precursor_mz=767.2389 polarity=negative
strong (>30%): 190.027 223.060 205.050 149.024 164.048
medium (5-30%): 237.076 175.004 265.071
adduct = [M-H]-
formula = C35H44O19
fragments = 223.060 C11H11O5-, 205.050 C11H9O4-, 190.027 C10H6O4-
rdbe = 14
np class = Shikimates and Phenylpropanoids > Lignans
smiles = COc1cc(C=CC(=O)OCC2OC(OC3(CO)OC(CO)C(O)C3OC(=O)C=Cc3cc(OC)c(OC)c(OC)c3)C(O)C(O)C2O)cc(OC)c1O
name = Tenuifoliside C
instrument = Orbitrap ID-X
collision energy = merged NCE 20/30/60
